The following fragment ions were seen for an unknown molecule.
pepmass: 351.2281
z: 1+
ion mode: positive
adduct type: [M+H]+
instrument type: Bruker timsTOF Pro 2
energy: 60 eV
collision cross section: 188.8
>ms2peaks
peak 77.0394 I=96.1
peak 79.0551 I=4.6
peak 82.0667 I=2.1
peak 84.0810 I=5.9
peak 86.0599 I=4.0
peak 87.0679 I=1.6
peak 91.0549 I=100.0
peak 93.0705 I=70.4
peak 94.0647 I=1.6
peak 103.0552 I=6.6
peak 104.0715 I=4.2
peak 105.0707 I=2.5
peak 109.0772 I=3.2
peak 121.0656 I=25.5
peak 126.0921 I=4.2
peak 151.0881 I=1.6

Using [M+H]+, the arithmetic 351.2281 - 1.0073 gives 350.2208 Da for M.
10 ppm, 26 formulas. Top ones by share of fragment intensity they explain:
C19H30N2O4 +0.8 ppm, 100%
C17H27FN6O -6.3 ppm, 98%
C19H31ClN4 -8.3 ppm, 98%
C15H26N8O2 +8.4 ppm, 100%
Fragment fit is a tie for C19H30N2O4 and C15H26N8O2. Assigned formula C19H30N2O4 (+0.8 ppm, RDBE 6).
Main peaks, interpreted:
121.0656 C8H9O+, loss of C11H22N2O3
103.0552 C8H7+, loss of C11H24N2O4
93.0705 C7H9+, loss of C12H22N2O4
91.0549 C7H7+, loss of C12H24N2O4; benzyl/tropylium
84.0810 C5H10N+, loss of C14H21NO4
79.0551 C6H7+, loss of C13H24N2O4
77.0394 C6H5+, loss of C13H26N2O4; phenyl
Structural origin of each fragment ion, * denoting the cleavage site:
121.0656 *Cc1ccc(CO)cc1
103.0552 *Cc1ccc(C*)cc1
79.0551 *c1ccc(*)cc1
77.0394 *c1ccc(*)cc1
Pretty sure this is OCc1ccc(CN2CC(COCC(=O)N(C)C)OC(C)(C)C2)cc1 - formula checks out as C19H30N2O4.
